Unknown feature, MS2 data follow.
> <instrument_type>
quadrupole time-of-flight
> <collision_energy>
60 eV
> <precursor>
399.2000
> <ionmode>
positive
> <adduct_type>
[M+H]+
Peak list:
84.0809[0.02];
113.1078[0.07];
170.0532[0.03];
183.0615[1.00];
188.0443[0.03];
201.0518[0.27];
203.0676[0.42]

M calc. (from [M+H]+): 399.2000 - 1.0073 = 398.1927 Da
Of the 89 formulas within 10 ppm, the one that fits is C22H24F2N4O (+2.3 ppm, RDBE 12).
Fragment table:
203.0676 C13H9F2+, loss of C9H16N4O
201.0518 C13H7F2+, loss of C9H18N4O
113.1078 C6H13N2+, loss of C16H12F2N2O
Structure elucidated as Cc1nnc(C(C)N2CCN(C(c3ccc(F)cc3)c3ccc(F)cc3)CC2)o1; its formula is C22H24F2N4O.
